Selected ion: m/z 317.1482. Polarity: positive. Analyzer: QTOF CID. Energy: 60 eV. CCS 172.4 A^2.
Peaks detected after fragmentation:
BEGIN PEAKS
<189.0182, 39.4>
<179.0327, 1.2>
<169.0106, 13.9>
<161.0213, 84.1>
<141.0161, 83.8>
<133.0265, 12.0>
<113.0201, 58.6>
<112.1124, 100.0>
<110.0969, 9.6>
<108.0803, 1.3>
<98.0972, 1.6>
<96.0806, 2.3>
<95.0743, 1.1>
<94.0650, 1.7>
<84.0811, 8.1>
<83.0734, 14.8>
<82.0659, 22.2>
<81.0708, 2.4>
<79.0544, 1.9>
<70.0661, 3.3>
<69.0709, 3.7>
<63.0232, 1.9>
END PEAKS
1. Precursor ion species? [M+H]+
2. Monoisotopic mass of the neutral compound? 316.1399
3. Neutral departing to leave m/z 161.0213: C8H16N2O
4. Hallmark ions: 84.0811 = tetrahydropyridinium (piperidine type)
5. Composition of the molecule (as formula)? C15H19F3N2O2
6. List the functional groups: amide; phenol; tertiary amine; benzene ring; piperidine; trifluoromethyl
7. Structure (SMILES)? CN1CCC(CNC(=O)c2cc(O)ccc2C(F)(F)F)CC1
8. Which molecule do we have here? 5-hydroxy-N-[(1-methylpiperidin-4-yl)methyl]-2-(trifluoromethyl)benzamide
